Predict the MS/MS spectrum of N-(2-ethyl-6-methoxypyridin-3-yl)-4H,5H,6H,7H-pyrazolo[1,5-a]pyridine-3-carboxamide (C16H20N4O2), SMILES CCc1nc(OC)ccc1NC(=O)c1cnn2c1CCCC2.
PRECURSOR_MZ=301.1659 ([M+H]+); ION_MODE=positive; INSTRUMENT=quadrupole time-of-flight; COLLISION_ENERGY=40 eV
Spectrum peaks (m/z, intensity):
**dominant [over 30%]** 149.0716 [C8H9N2O+]
**intermediate [5 to 30%]** 136.0762 [C8H10NO+],104.0501 [C7H6N+],179.0821 [C9H11N2O2+],121.0479
**minor [up to 5%]** 164.0583 [C8H8N2O2+],153.1030 [C8H13N2O+],123.0922 [C7H11N2+],301.1666 [C16H21N4O2+],269.1403 [C15H17N4O+]
Collision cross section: 177.6
